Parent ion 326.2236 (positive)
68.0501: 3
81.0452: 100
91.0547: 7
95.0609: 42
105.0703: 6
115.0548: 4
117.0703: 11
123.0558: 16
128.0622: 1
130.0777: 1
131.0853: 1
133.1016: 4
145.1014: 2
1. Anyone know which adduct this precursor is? [M+H]+
2. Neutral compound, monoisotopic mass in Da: 325.2154
3. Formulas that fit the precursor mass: C12H29ClFN7 (+1.9 ppm), C20H27N3O (+2.8 ppm), C10H28FN9S (-2.8 ppm), C19H32ClNO (-2.8 ppm), C14H29F2N3O3 (-4.2 ppm); 15 CHNOPSFCl formulas within 10 ppm
4. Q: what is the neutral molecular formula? C20H27N3O
5. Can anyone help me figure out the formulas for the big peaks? 133.1016 C10H13+; 123.0558 C6H7N2O+; 117.0703 C9H9+; 115.0548 C9H7+; 105.0703 C8H9+; 95.0609 C5H7N2+; 91.0547 C7H7+; 81.0452 C4H5N2+
6. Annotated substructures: amide, benzene ring, piperidine, imidazole
7. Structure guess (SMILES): CC(C)c1ccc(C2CCCCN2C(=O)CCc2c[nH]cn2)cc1
8. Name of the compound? 3-(1H-imidazol-4-yl)-1-{2-[4-(propan-2-yl)phenyl]piperidin-1-yl}propan-1-one
9. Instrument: Bruker timsTOF Pro 2
10. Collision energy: 60 eV
11. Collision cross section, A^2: 189.8
